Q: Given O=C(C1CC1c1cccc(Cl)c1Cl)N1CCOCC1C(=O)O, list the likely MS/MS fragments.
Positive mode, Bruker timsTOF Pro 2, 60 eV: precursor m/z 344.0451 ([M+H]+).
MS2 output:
intense [30-100%] at m/z 115.055 [C9H7+] 178.019.
moderate [5-30%] at m/z 86.060 [C4H8NO+] 143.050 [C10H7O+] 149.016 [C9H6Cl+] 150.023 [C9H7Cl+].
faint [0-5%] at m/z 158.977 [C7H5Cl2+] 160.008 [C10H5Cl+].
CCS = 173.8
